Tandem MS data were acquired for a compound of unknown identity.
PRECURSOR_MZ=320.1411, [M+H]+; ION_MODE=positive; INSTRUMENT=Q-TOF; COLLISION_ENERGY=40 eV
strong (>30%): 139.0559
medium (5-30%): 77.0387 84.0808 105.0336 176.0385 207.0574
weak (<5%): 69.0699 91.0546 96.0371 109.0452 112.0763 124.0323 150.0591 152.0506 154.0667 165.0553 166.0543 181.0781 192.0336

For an [M+H]+ ion, the uncharged species has mass 320.1411 - 1.0073 = 319.1338 Da.
Tolerance 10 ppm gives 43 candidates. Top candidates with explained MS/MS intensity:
C17H22NO3P +0.3 ppm, 98%
C16H18FN3O3 +1.9 ppm, 100%
C11H19ClFN7O +4.6 ppm, 100%
C9H15F2N9O2 +6.7 ppm, 100%
Peak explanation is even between C16H18FN3O3 and C9H15F2N9O2. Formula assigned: C16H18FN3O3 (+1.9 ppm, RDBE 9).
Interpretation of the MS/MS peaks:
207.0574 C10H8FN2O2+, loss of C6H11NO
181.0781 C9H10FN2O+, loss of C7H9NO2
176.0385 C9H5FN2O+, loss of C7H14NO2
139.0559 C8H8FO+, loss of C8H11N3O2
105.0336 C7H5O+, loss of C9H14FN3O2
84.0808 C5H10N+, loss of C11H9FN2O3; tetrahydropyridinium (piperidine type)
77.0387 C6H5+, loss of C10H14FN3O3; phenyl
Solution: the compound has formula C16H18FN3O3 and SMILES COc1ccc(Cc2noc(C3(C)CCCNC3=O)n2)cc1F.
